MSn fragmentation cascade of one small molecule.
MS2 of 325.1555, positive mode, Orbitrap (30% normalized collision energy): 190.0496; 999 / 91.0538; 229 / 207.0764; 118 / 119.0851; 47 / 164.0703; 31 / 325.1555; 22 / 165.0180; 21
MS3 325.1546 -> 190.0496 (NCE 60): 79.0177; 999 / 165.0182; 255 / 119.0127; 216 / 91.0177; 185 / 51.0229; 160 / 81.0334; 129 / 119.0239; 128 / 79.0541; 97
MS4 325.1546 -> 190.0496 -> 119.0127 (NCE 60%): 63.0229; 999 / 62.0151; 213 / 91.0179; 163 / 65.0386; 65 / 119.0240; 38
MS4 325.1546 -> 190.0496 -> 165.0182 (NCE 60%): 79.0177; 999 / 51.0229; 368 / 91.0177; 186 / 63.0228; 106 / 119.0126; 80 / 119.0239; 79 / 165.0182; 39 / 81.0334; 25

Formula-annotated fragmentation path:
C19H21N2O3+ -(C9H13N)-> C10H8NO3+ -(C3H5NO)-> C7H3O2+
1. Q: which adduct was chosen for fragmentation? [M+H]+
2. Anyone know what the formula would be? C19H20N2O3
3. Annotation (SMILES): CC(CNC(=O)c1ccc2c(c1)C(=O)NCCO2)c1ccccc1
